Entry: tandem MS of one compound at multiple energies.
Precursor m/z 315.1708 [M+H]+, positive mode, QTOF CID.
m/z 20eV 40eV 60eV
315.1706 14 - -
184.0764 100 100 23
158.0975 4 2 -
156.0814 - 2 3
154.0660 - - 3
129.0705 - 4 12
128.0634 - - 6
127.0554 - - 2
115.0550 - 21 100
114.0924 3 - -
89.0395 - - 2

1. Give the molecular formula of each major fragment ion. 184.0764 C12H10NO+
2. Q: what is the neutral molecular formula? C18H22N2O3
3. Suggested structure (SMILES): COC1CC(CO)N(C(=O)c2ccc(-c3ccccc3)n2C)C1
